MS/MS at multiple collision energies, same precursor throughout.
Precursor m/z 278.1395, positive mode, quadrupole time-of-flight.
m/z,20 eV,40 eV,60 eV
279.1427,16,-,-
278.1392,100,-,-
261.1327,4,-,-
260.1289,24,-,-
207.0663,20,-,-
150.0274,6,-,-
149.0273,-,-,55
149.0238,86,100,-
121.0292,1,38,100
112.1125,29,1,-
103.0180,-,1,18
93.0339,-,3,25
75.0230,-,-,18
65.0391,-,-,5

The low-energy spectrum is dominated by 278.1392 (C15H20NO4+), the high-energy spectrum by 121.0292 (C7H5O2+).
1. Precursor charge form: [M+H]+
2. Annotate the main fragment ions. 260.1289 C15H18NO3+; 207.0663 C11H11O4+; 149.0273 C11H3N+; 149.0238 C8H5O3+; 121.0292 C7H5O2+; 112.1125 C7H14N+; 103.0180 C7H3O+; 93.0339 C6H5O+
3. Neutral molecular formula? C15H19NO4
4. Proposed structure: CC1CN(C(=O)c2ccc(C(=O)O)cc2)CC(C)(C)O1
